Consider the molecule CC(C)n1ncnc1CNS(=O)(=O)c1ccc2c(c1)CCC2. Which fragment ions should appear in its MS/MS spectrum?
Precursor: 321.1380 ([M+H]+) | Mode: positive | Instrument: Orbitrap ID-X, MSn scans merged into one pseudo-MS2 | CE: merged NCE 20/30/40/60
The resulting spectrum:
[91.0542, 67] = C7H7+
[107.0491, 26]
[115.0542, 72] = C9H7+
[135.0804, 84]
[145.0760, 78]
[181.0319, 49] = C9H9O2S+
[279.0913, 100] = C12H15N4O2S+
[321.1377, 76] = C15H21N4O2S+
